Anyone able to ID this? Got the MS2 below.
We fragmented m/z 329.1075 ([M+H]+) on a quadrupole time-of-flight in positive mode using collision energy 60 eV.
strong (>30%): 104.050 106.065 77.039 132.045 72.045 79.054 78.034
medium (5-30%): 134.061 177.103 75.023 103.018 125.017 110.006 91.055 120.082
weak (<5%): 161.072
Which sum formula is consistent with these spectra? C16H16N4O2S
Canonical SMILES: CN(C)C(=O)c1cccc(NCc2nc(-c3cccs3)no2)c1
